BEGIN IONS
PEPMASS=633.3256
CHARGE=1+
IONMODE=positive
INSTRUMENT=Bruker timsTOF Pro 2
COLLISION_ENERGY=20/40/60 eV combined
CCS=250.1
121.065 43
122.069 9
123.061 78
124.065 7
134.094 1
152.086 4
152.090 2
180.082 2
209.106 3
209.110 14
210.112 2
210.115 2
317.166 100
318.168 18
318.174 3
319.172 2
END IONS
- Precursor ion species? [2M+H]+
- Identify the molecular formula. C18H21FN2O2
- Formula, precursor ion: C36H43F2N4O4+
- Name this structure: 1-[1-(4-fluorophenyl)ethyl]-3-[(4-methoxyphenyl)methyl]-1-methylurea
- Suggested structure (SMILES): COc1ccc(CNC(=O)N(C)C(C)c2ccc(F)cc2)cc1
